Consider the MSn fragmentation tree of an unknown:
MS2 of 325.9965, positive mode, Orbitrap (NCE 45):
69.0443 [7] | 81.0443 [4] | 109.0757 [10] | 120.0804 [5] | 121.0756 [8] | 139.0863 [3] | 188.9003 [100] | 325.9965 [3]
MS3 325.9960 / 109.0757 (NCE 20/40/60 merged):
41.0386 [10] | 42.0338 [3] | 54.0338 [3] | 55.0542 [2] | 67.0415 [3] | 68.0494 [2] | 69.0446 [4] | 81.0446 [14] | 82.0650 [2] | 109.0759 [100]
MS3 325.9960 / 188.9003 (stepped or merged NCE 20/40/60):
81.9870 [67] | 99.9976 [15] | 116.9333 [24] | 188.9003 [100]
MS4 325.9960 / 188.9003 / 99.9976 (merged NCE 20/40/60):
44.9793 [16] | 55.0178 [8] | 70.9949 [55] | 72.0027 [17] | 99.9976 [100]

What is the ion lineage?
C12H13BrN3OS+, minus C6H4BrNOS gives C6H9N2+
C12H13BrN3OS+, minus C7H11N3 gives C5H2BrOS+
- Anyone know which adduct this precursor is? [M+H]+
- Chemical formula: C12H12BrN3OS
- Tentative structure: O=C(c1cc(Br)cs1)N1CC(Cn2ccnc2)C1
